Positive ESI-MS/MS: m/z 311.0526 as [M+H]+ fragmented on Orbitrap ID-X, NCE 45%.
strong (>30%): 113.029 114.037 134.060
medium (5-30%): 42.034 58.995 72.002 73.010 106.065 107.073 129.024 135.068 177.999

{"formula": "C13H14N2O3S2", "smiles": "Cc1nc(C)c(S(=O)(=O)Nc2ccc3c(c2)COC3)s1"}
